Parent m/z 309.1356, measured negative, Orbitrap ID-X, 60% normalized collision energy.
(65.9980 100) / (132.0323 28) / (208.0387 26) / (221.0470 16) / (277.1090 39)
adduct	[M-H]-
neutral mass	310.1430
candidate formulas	C17H18N4O2 (-0.3 ppm), C14H27FO2S2 (-2.5 ppm), C10H18N10S (-2.5 ppm), C12H18F4N4O (+3.9 ppm), C14H24F2O3S (+4.7 ppm); 18 CHNOPSFCl formulas within 5 ppm
formula	C17H18N4O2
fragments	277.1090 C16H13N4O-, 208.0387 C11H4N4O-, 65.9980 C3NO-
neutral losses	CH4O (methanol) to 277.1090
groups	ester, methoxy, nitrile, benzene ring, piperidine
smiles	COC(=O)C(C#N)c1nc2ccccc2nc1N1CCCCC1
name	methyl cyano[3-(1-piperidinyl)-2-quinoxalinyl]acetate
